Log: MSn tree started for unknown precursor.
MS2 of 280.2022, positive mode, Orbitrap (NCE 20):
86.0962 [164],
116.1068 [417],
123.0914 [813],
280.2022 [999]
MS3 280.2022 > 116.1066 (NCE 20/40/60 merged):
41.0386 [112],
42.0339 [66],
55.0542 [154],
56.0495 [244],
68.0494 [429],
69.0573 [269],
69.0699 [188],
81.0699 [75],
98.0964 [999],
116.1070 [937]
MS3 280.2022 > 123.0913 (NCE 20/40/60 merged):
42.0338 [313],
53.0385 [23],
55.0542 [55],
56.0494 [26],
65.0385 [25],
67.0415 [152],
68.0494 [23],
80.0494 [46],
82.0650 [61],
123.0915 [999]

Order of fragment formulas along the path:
C15H26N3O2+ -(C9H12N2O)-> C6H14NO+
C15H26N3O2+ -(C8H15NO2)-> C7H11N2+
{"adduct": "[M+H]+", "formula": "C15H25N3O2", "smiles": "CCC1CN(C(=O)CC(C)c2c(C)n[nH]c2C)CC1O", "name": "3-(3,5-dimethyl-1H-pyrazol-4-yl)-1-(3-ethyl-4-hydroxypyrrolidin-1-yl)butan-1-one"}
